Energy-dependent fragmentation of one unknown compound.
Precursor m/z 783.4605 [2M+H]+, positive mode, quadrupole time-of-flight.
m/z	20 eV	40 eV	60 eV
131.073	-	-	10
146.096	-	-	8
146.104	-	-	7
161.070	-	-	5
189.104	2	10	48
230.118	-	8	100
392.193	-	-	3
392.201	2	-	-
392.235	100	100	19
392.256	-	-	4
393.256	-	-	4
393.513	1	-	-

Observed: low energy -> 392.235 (C24H30N3O2+) base peak; high energy -> 230.118 (C14H16NO2+) base peak.
1. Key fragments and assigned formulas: 392.235 C24H30N3O2+, 230.118 C14H16NO2+, 189.104 C11H13N2O+
2. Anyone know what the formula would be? C24H29N3O2
3. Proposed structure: CCCn1c(C)c(C(=O)N2CCC(c3ccncc3)CC2)c2cc(OC)ccc21
4. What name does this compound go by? 5-methoxy-2-methyl-1-propyl-3-[4-(pyridin-4-yl)piperidine-1-carbonyl]-1H-indole
